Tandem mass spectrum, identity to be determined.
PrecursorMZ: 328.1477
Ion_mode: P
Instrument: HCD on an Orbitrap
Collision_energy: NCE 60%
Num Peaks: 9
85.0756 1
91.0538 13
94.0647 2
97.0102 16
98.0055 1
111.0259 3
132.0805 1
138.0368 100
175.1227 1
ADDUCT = [M+H]+
FORMULA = C18H21N3OS
SMILES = C(c1nc2c(s1)CCC2)N1CCN(Cc2ccccc2)C(=O)C1
